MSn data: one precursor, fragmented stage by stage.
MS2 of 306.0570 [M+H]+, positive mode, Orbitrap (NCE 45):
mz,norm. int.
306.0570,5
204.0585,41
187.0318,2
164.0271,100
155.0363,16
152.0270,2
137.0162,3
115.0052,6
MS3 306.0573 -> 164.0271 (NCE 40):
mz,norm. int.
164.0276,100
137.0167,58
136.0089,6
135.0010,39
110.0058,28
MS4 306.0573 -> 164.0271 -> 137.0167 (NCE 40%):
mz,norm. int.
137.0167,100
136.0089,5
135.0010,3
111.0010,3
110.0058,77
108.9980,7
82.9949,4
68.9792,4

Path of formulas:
C13H13ClN5S+ -(C6H7ClN2)-> C7H6N3S+ -(CHN)-> C6H5N2S+
Question: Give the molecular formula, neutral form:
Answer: C13H12ClN5S
Question: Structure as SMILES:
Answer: Clc1cnn(CC2CN(c3ncnc4ccsc34)C2)c1
